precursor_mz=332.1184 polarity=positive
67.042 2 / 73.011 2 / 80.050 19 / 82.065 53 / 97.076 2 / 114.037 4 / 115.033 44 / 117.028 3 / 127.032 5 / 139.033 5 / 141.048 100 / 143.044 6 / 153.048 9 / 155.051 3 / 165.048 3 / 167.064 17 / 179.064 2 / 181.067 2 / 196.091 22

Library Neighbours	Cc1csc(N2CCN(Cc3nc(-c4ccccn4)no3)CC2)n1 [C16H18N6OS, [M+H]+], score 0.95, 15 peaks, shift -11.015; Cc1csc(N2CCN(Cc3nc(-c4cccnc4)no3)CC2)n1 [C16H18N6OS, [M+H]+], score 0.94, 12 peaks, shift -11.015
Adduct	[M+H]+
Candidate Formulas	C15H17N5O2S (+2.5 ppm), C11H25NO6S2 (-3.6 ppm), C16H18N3O3P (+7.7 ppm), C18H19FNO2P (-7.9 ppm); 61 CHNOPSFCl formulas within 10 ppm
Formula	C15H17N5O2S
Fragments	141.048 C6H9N2S+; 115.033 C4H7N2S+; 82.065 C5H8N+
Smiles	Cc1csc(N2CCN(Cc3nc(-c4ccoc4)no3)CC2)n1
Instrument	Bruker timsTOF Pro 2
Collision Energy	40 eV
Ccs	180.1
